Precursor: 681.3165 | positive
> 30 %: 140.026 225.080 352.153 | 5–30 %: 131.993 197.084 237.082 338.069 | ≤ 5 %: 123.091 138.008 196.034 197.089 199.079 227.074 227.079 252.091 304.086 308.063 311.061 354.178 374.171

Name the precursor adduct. [2M+Na]+. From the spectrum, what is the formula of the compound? C19H23NO4. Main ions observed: 352.153 C19H23NNaO4+, 197.084 C13H11NO+, 140.026 C10H4O+. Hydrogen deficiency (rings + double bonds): 9. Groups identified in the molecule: carboxylic acid; amide; benzene ring; pyrrolidine. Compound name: (3aS,7aS)-2-(1-benzylcyclopropanecarbonyl)-octahydropyrano[3,4-c]pyrrole-7a-carboxylic acid. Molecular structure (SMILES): O=C(N1CC2COCCC2(C(=O)O)C1)C1(Cc2ccccc2)CC1. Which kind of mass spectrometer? Bruker timsTOF Pro 2. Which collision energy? 60 eV. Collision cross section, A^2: 245.7.
